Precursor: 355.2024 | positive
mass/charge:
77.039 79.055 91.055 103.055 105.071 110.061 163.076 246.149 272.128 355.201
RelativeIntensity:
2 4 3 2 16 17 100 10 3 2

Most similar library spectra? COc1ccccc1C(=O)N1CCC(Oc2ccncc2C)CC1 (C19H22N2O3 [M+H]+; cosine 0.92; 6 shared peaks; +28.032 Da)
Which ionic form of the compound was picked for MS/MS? [M+H]+
Determine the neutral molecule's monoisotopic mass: 354.1943
Formula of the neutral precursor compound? C21H26N2O3
Top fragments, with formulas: 246.149 C15H20NO2+; 163.076 C10H11O2+; 110.061 C6H8NO+; 105.071 C8H9+; 91.055 C7H7+
Which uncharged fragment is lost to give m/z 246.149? C6H7NO
Which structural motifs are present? amide, methoxy, benzene ring, pyridine, piperidine
SMILES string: COc1c(C)cc(C(=O)N2CCC(Oc3ccncc3C)CC2)cc1C
MS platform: Bruker timsTOF Pro 2
CE: stepped 20/40/60 eV
CCS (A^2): 202.0
